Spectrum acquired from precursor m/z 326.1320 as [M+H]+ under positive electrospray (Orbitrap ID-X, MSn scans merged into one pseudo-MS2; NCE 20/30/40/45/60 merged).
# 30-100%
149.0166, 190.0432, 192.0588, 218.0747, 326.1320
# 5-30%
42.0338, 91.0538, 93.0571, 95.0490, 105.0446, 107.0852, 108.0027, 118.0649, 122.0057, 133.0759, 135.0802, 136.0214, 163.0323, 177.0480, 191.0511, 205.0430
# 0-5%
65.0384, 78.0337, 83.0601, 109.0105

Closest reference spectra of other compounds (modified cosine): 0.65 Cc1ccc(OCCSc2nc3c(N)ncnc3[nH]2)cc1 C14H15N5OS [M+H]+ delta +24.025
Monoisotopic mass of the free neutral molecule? 325.1249
Which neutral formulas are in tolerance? C18H19N3OS (-0.5 ppm), C8H17F2N9OS (+0.7 ppm), C16H21FNO3P (+1.3 ppm), C14H22ClF2NO3 (-2.8 ppm), C19H20NO2P (+4.8 ppm); 22 CHNOPSFCl formulas within 5 ppm
Identify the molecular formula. C18H19N3OS
Tentative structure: Cc1ccccc1OCCSc1nnc(C)n1-c1ccccc1
